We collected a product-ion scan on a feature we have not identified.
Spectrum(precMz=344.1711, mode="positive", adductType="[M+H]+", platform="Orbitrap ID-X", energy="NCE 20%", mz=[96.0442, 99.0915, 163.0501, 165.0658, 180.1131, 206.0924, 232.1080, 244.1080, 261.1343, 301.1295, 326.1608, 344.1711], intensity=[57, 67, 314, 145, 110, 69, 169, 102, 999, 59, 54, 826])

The [M+H]+ assignment implies a neutral mass of 344.1711 - 1.0073 = 343.1638 Da.
Entry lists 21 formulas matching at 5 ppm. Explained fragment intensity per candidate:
C14H25ClF3N3O 0.0 ppm, 89%
C12H22ClN9O +0.7 ppm, 100%
C11H22N9O2P +1.2 ppm, 100%
C17H21N5O3 -1.8 ppm, 100%
Tied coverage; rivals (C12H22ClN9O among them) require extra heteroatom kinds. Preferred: C17H21N5O3, -1.8 ppm, RDBE 10.
Formulas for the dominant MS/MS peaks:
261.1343 C13H17N4O2+, loss of C4H5NO
232.1080 C12H14N3O2+, loss of C5H8N2O
180.1131 C9H14N3O+, loss of C8H8N2O2
165.0658 C8H9N2O2+, loss of C9H13N3O
163.0501 C8H7N2O2+, loss of C9H15N3O
Substructures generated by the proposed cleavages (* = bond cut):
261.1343 *CN1CCN(C(=O)c2ccc(C(=O)NC)nc2)CC1
180.1131 *N1CCN(Cc2cc(C)no2)CC1
165.0658 *C(=O)c1ccc(C(=O)NC)nc1
163.0501 *C(=O)c1ccc(C(=O)NC)nc1
ID: CNC(=O)c1ccc(C(=O)N2CCN(Cc3cc(C)no3)CC2)cn1  FORMULA: C17H21N5O3
